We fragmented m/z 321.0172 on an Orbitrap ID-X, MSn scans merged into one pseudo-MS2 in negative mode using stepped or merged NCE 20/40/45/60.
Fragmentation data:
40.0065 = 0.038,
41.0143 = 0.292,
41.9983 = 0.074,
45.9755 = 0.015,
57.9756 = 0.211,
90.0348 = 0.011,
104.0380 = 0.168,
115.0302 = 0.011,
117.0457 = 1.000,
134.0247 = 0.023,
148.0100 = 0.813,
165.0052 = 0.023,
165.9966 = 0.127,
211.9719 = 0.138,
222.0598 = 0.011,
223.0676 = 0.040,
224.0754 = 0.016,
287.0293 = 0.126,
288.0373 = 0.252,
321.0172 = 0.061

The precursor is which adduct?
[M-H]-
What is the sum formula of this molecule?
C14H11FN2O2S2
Which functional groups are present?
aniline nitrogen; sulfonamide; thioether; benzene ring; aryl fluoride
Can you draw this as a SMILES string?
O=S1(=O)N=C(SCc2ccc(F)cc2)Nc2ccccc21
